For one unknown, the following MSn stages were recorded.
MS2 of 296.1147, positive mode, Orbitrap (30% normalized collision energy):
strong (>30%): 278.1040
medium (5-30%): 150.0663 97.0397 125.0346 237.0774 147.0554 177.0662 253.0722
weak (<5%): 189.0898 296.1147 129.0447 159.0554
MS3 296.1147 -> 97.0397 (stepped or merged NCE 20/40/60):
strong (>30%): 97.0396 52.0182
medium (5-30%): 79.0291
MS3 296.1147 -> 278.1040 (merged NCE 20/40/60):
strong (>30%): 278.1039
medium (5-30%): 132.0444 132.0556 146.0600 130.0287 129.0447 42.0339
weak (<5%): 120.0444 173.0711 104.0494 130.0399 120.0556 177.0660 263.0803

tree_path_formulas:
C15H14N5O2+ -(H2O)-> C15H12N5O+
- Ionized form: [M+H]+
- What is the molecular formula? C15H13N5O2
- Assigned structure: N(C)(Cc1nc(=O)c2ccccc2[nH]1)C(=O)c1cnccn1
